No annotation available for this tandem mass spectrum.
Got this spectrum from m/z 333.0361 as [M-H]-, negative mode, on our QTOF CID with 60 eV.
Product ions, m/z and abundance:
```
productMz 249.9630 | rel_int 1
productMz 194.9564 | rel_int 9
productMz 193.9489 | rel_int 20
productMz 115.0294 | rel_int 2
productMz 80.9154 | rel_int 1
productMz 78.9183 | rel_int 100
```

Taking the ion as [M-H]-, the neutral mass is 333.0361 + 1.0073 = 334.0434 Da.
The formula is C14H15BrN4O (+1.4 ppm, RDBE 9).
Working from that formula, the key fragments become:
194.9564 C7H4BrN2-, loss of C7H10N2O
193.9489 C7H3BrN2-, loss of C7H11N2O
78.9183 Br-, loss of C14H14N4O; bromide
Fragment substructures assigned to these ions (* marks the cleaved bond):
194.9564 *c1cc(Br)cc2[nH]cnc12
193.9489 *c1cc(Br)cc2[nH]cnc12
Hence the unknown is C12(CN)CC(CN1C(=O)c1cc(Br)cc3[nH]cnc13)C2, corresponding to C14H15BrN4O.
